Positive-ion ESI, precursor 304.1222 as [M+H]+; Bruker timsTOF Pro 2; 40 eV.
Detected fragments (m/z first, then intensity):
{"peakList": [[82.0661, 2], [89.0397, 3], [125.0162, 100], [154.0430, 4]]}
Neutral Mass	303.1138
Precursor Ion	C16H19ClN3O+
Fragments	154.0430 C8H9ClN+; 125.0162 C7H6Cl+; 89.0397 C7H5+
Formula	C16H18ClN3O
Groups	tertiary amine, benzene ring, piperidine, aryl chloride
Smiles	Clc1cccc(CN2CCC(Oc3cnccn3)CC2)c1
